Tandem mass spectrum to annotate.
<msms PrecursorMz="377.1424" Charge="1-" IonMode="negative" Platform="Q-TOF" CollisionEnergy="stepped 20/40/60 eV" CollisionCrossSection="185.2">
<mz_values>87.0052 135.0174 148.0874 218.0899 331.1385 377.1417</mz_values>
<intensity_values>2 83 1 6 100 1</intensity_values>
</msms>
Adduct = [M+HCOO]-
Neutral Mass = 332.1460
Precursor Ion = C15H20F3N4O4-
Fragments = 331.1385 C14H18F3N4O2-; 218.0899 C9H11F3N3-; 135.0174 C4H2F3N2-
Neutral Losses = CH2O2 (formic acid from the adduct) to 331.1385
Formula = C14H19F3N4O2
Rdbe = 6
Groups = urea; piperidine; pyrazole; trifluoromethyl
Smiles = O=C(NC1CCOC1)N1CCC(n2ccc(C(F)(F)F)n2)CC1
